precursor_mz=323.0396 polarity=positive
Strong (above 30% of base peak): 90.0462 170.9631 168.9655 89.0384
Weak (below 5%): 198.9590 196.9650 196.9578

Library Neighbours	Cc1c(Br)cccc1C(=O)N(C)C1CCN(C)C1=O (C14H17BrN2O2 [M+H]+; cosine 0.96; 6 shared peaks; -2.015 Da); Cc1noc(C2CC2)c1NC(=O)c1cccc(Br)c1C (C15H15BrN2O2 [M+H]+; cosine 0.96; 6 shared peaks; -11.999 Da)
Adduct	[M+H]+
Formula	C14H15BrN2O2
Groups	amide; benzene ring; aryl bromide
Smiles	Cc1ccc(Br)cc1C(=O)N(C)c1c(C)noc1C
Name	5-bromo-N-(3,5-dimethyl-1,2-oxazol-4-yl)-N,2-dimethylbenzamide
Instrument	Bruker timsTOF Pro 2
Collision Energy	60 eV
Ccs	168.8
